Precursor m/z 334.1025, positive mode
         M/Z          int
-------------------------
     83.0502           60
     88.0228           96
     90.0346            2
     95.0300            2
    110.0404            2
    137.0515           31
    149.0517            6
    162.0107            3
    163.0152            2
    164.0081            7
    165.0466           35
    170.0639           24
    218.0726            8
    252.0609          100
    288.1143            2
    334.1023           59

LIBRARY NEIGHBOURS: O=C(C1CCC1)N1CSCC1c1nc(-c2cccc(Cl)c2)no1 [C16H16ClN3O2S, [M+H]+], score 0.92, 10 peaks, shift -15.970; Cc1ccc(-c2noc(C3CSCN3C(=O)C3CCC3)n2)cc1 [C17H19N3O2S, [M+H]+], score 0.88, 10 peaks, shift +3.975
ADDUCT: [M+H]+
FORMULA: C16H16FN3O2S
SMILES: O=C(C1CCC1)N1CSCC1c1nc(-c2ccccc2F)no1
INSTRUMENT: Bruker timsTOF Pro 2
COLLISION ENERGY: stepped 20/40/60 eV
CCS: 172.8
